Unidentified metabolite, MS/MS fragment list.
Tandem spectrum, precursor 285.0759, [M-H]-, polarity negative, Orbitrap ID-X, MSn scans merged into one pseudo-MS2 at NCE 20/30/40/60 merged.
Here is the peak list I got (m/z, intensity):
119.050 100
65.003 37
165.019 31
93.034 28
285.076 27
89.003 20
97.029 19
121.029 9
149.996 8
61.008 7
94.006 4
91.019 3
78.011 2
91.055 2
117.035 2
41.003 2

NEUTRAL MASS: 286.0841
PRECURSOR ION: C16H13O5-
FRAGMENTS: 165.019 C8H5O4-, 119.050 C8H7O-, 93.034 C6H5O-
FORMULA: C16H14O5
RDBE: 10
CLASS: Phenylpropanoids and polyketides > Flavonoids > O-methylated flavonoids
NP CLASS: Shikimates and Phenylpropanoids > Flavonoids > Flavanones
GROUPS: ketone; phenol; methoxy; benzene ring
NAME: Sakuranetin
SMILES: COc1cc(O)c2c(c1)OC(c1ccc(O)cc1)CC2=O
